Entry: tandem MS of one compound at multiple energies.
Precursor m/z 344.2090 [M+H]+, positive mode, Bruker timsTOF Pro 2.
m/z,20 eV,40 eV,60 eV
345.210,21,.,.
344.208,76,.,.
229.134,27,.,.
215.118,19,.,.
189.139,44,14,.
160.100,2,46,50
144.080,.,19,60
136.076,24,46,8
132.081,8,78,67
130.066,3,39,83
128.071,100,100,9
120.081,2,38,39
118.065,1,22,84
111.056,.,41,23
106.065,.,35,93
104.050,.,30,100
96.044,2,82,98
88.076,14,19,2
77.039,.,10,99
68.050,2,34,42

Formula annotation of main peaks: 215.118 C13H15N2O+, 189.139 C12H17N2+, 160.100 C10H12N2+, 144.080 C10H10N+, 132.081 C9H10N+, 130.066 C9H8N+, 120.081 C8H10N+, 118.065 C8H8N+. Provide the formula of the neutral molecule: C18H25N5O2. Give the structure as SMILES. CCC1CN(c2ccccc2)CCN1C(=O)c1cn(CCOC)nn1.
